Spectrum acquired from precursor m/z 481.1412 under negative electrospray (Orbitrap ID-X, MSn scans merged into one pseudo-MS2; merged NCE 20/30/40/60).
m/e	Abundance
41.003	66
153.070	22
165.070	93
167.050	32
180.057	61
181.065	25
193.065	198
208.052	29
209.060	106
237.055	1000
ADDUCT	[M-H]-
CANDIDATE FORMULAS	C28H22N2O6 (+1.4 ppm), C15H25Cl2FN10O3 (+2.6 ppm), C16H30F3N2O7PS (+4.4 ppm); 191 CHNOPSFCl formulas within 5 ppm
FORMULA	C28H22N2O6
CLASS	Phenylpropanoids and polyketides > Neoflavonoids > Neoflavones
SMILES	c1(CC(NC(=O)COc2ccc3c(-c4ccccc4)cc(=O)oc3c2)C(=O)O)c[nH]c2ccccc12
